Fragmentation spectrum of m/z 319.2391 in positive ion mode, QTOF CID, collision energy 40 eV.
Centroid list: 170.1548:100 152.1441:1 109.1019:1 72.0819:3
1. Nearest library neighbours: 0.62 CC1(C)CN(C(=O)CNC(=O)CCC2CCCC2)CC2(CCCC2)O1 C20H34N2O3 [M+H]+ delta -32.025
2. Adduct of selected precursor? [M+H]+
3. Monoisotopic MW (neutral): 318.2307
4. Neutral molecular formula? C19H30N2O2
5. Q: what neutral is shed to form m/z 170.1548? C9H11NO
6. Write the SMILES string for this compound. c1(C)ccc(NC(=O)C(C)N2CCCC(CCO)CC2)cc1C
